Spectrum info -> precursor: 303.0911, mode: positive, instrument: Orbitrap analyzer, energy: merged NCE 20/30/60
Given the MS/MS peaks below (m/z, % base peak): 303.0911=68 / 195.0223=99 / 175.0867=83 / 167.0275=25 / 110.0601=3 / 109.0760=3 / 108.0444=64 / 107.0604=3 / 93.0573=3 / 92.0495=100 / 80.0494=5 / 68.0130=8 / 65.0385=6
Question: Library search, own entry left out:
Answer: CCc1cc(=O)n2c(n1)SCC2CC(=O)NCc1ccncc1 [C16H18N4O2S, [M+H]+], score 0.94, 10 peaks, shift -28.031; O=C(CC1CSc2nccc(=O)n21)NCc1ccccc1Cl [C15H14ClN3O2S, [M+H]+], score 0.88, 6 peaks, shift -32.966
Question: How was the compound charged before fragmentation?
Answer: [M+H]+
Question: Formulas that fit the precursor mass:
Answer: C14H14N4O2S (+0.3 ppm), C13H16ClFN2O3 (+1.6 ppm), C9H15ClN8S (+3.1 ppm); 26 CHNOPSFCl formulas within 5 ppm
Question: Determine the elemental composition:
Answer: C14H14N4O2S
Question: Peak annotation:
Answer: 195.0223 C8H7N2O2S+, 175.0867 C10H11N2O+, 167.0275 C7H7N2OS+, 92.0495 C6H6N+, 68.0130 C3H2NO+
Question: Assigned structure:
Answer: O=C(CC1CSc2nccc(=O)n21)NCc1cccnc1
